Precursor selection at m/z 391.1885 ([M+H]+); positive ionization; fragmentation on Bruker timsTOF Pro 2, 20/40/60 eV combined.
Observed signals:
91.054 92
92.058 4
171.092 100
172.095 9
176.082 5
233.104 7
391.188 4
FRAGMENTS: 233.104 C11H13N4O2+; 171.092 C11H11N2+; 91.054 C7H7+
FORMULA: C21H22N6O2
RDBE: 14
SMILES: O=C1CN(c2ccnc(C(=O)NCc3ccc(Cn4ccnc4)cc3)c2)CCN1
